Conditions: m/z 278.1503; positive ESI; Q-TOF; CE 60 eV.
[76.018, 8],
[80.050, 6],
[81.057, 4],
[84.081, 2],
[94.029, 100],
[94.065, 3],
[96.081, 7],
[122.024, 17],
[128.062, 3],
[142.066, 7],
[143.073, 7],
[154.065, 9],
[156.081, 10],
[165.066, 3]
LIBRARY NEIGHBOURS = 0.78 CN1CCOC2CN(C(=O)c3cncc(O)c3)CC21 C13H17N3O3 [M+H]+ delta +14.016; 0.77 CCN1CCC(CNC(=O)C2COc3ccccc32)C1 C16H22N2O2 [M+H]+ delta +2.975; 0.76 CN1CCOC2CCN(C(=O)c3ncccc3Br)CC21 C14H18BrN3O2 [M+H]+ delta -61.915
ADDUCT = [M+H]+
CANDIDATE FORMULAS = C14H19N3O3 (+1.4 ppm), C11H20FN3O4 (-2.7 ppm), C12H24NO4P (-4.6 ppm), C13H24ClNO3 (-5.2 ppm), C9H19F4N3O2 (+6.1 ppm); 11 CHNOPSFCl formulas within 10 ppm
FORMULA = C14H19N3O3
DIAGNOSTIC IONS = 84.081 = tetrahydropyridinium (piperidine type)
SMILES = CN1CCC2OCCN(C(=O)c3cncc(O)c3)C2C1
NAME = 5-{6-methyl-octahydro-2H-pyrido[4,3-b][1,4]oxazine-4-carbonyl}pyridin-3-ol
